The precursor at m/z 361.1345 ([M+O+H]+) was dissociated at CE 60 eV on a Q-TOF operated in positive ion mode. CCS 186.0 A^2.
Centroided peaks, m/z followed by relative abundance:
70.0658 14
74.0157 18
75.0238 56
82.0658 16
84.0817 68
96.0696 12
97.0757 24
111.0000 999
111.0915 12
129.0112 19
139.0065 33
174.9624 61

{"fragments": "111.0000 C4H3N2S+, 84.0817 C5H10N+, 75.0238 C6H3+", "formula": "C17H20N4O2S", "rdbe": "10", "smiles": "CC(=O)NC1Cc2ccccc2N(C(=O)c2snnc2C(C)C)C1"}
